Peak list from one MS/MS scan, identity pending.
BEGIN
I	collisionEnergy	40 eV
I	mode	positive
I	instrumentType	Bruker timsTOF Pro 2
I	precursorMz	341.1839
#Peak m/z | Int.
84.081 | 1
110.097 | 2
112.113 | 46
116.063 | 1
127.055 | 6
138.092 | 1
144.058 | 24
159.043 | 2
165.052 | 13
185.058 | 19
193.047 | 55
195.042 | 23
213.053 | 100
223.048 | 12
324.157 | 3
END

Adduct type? [M+H]+. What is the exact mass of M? 340.1762. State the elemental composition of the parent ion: C18H24F3N2O+. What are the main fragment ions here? 324.157 C18H21F3NO+, 213.053 C11H8F3O+, 195.042 C11H6F3+, 193.047 C11H7F2O+, 185.058 C10H8F3+, 144.058 C10H8O+, 112.113 C7H14N+. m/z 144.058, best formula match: C10H8O+. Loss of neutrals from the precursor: H3N (ammonia) to 324.157. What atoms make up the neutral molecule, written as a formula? C18H23F3N2O. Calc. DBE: 7. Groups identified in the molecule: amide, primary amine, benzene ring, piperidine, trifluoromethyl. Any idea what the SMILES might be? CC(N)C1CCCN(C(=O)C2CC2c2cccc(C(F)(F)F)c2)C1.
